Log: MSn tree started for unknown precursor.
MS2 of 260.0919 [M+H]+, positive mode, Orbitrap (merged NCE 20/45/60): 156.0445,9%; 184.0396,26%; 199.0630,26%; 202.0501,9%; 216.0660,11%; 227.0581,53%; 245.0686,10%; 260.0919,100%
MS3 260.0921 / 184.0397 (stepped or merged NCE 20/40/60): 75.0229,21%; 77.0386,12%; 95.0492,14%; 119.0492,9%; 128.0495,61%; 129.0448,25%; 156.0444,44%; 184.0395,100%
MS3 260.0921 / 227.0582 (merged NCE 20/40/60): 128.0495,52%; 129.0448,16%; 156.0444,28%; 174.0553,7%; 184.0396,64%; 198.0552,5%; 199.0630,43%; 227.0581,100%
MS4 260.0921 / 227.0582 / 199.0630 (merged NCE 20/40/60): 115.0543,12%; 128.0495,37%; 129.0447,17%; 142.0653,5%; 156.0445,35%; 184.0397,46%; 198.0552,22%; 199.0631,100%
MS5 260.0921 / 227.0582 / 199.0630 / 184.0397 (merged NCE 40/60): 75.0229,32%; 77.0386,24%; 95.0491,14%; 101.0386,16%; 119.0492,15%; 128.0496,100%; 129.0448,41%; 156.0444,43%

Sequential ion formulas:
C14H14NO4+, minus C3H8O2 gives C11H6NO2+
C14H14NO4+, minus CH5O gives C13H9NO3+, minus CO gives C12H9NO2+, minus CH3 gives C11H6NO2+
Elemental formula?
C14H13NO4
So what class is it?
Furanoquinolines
Output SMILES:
COc1ccc2c(OC)c3ccoc3nc2c1OC
Compound:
Skimmianine
From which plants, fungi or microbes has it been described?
Ruta graveolens, Haplophyllum acutifolium, among others
